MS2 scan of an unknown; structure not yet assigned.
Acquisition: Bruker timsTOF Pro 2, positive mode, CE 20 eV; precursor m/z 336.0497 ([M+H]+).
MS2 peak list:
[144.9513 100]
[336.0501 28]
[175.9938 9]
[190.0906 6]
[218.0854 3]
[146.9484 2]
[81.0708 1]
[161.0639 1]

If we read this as [M+H]+, the neutral should be 336.0497 - 1.0073 = 335.0424 Da.
With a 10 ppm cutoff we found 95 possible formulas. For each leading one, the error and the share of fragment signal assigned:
C13H16Cl2FN3S -0.5 ppm, 100%
C13H18ClNO3S2 +2.3 ppm, 98%
C12H18NO4PS2 +2.8 ppm, 100%
C9H11F2N7OS2 -3.1 ppm, 100%
The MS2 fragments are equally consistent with C13H18ClNO3S2 and with C13H16Cl2FN3S; C13H18ClNO3S2 is the formula (+2.3 ppm, RDBE 5).
MS2 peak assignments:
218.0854 C9H16NO3S+, loss of C4H3ClS
190.0906 C8H16NO2S+, loss of C5H3ClOS
175.9938 C6H7ClNOS+, loss of C7H12O2S
144.9513 C5H2ClOS+, loss of C8H17NO2S
Likely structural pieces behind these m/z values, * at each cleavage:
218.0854 *C(=O)N(C)C1CCCCC1S(C)(=O)=O
190.0906 *N(C)C1CCCCC1S(C)(=O)=O
175.9938 *N(C)C(=O)c1ccc(Cl)s1
144.9513 *C(=O)c1ccc(Cl)s1
Spectrum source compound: CN(C(=O)c1ccc(Cl)s1)C1CCCCC1S(C)(=O)=O, C13H18ClNO3S2.
